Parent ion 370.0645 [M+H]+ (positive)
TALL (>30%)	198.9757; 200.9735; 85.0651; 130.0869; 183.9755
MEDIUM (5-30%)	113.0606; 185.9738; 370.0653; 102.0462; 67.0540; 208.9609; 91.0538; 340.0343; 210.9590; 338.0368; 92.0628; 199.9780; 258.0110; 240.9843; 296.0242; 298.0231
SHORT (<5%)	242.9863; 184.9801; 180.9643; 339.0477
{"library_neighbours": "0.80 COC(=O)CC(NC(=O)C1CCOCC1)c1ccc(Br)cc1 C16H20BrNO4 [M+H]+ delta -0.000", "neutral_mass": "369.0576", "formula": "C16H20BrNO4", "smiles": "COC(=O)CC(NC(=O)C1CCOCC1)c1cccc(Br)c1", "instrument": "Bruker timsTOF Pro 2", "collision_energy": "stepped 20/40/60 eV", "ccs": "178.4"}
